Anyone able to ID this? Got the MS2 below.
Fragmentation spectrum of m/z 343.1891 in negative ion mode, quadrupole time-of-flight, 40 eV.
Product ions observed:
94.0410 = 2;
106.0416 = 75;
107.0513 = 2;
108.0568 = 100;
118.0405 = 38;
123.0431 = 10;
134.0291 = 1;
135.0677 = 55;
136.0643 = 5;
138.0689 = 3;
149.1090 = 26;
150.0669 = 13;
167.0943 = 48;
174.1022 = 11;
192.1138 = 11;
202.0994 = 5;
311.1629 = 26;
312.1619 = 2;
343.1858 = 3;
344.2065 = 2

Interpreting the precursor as [M-H]- gives M = 343.1891 + 1.0073, i.e. 344.1964 Da.
Formula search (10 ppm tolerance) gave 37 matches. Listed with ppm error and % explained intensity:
C17H24N6O2 +0.9 ppm, 99%
C14H25FN6O3 -2.4 ppm, 99%
C16H28N2O6 +4.8 ppm, 98%
Tied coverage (C17H24N6O2 / C14H25FN6O3). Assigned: C17H24N6O2 | +0.9 ppm | RDBE 9
Major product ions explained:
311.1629 C16H19N6O-, loss of methanol (CH4O)
167.0943 C7H11N4O-, loss of C10H12N2O
149.1090 C9H13N2-, loss of C8H10N4O2
135.0677 C6H7N4-, loss of C11H16N2O2
118.0405 C6H4N3-, loss of C11H19N3O2
108.0568 C5H6N3-, loss of C12H17N3O2
106.0416 C5H4N3-, loss of C12H19N3O2
Structure: COC1CC(c2ncn[nH]2)N(C(=O)c2cnn(C3CCCC3)c2C)C1 (C17H24N6O2).
